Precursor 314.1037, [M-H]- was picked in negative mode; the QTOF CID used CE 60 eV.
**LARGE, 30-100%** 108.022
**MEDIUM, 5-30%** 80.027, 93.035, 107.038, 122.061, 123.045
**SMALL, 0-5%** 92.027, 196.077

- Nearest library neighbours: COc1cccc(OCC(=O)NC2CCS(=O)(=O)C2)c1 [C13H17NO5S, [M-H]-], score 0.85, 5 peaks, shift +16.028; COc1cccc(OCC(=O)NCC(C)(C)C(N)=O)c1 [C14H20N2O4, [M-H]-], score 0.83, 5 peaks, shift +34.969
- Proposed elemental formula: C17H17NO5
- Loss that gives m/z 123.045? C10H9NO3
- Annotated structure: COc1cccc(OCC(=O)NCc2cccc(C(=O)O)c2)c1
